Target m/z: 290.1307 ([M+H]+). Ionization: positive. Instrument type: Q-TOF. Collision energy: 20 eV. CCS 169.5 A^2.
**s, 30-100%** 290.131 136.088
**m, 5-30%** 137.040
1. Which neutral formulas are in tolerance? C15H16FN3O2 (+2.7 ppm), C12H20ClF4N (+4.8 ppm), C7H20FN5O4S (+4.9 ppm), C9H18F3N3O4 (-5.2 ppm), C8H13F2N9O (+8.0 ppm); 25 CHNOPSFCl formulas within 10 ppm
2. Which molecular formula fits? C15H16FN3O2
3. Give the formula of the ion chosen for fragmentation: C15H17FN3O2+
4. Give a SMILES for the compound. n1(C2CC2)c(C)nnc1COC(=O)c1cc(C)cc(F)c1
